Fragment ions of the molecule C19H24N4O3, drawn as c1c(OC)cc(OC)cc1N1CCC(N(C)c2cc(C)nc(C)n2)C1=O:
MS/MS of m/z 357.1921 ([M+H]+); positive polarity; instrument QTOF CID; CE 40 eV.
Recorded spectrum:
large | 138.1031	164.1186	190.0979	191.1054	357.1928
medium | 97.0763	109.0763	136.0871	137.0976	162.1030	166.0867	176.1189	204.0659	204.1131	207.0893	220.0973	299.1497	327.1456	342.1681
